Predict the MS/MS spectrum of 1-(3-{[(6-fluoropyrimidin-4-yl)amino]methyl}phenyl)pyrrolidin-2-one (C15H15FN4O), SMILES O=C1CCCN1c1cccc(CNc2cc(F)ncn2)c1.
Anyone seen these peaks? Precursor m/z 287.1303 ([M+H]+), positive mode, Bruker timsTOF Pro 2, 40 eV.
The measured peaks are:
- ABUNDANT, >30%: 174.0924 [C11H12NO+] 146.0973
- LESS ABUNDANT, 5-30%: 131.0747 130.0665 129.0705 119.0752 118.0660 91.0549
Ion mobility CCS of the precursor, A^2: 160.8
